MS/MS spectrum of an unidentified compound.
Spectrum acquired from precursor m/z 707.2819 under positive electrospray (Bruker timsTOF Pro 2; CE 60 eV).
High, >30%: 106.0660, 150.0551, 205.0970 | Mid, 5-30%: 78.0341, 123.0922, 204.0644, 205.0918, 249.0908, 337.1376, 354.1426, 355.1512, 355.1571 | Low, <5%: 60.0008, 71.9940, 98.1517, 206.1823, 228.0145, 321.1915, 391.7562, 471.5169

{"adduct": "[2M+H]+", "formula": "C19H19N3O4", "smiles": "CC(NC(=O)C1CC(=O)N(c2ccc3c(c2)OCO3)C1)c1ccccn1"}
